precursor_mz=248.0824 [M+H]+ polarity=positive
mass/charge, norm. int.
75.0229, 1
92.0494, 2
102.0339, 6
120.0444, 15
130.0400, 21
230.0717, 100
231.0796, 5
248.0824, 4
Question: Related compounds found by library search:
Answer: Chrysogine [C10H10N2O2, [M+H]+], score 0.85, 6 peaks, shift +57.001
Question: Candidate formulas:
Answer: C9H14ClF4N (+0.1 ppm), C7H11ClFN7 (+1.1 ppm), C15H9N3O (+2.3 ppm), C7H13N5O3S (+4.9 ppm); 7 CHNOPSFCl formulas within 5 ppm
Question: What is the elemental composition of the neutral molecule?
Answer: C15H9N3O
Question: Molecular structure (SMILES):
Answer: c1ccc2[nH]c3c(N=O)c4ccccc4c-3nc2c1
Question: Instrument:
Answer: Orbitrap ID-X
Question: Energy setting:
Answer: NCE 45%
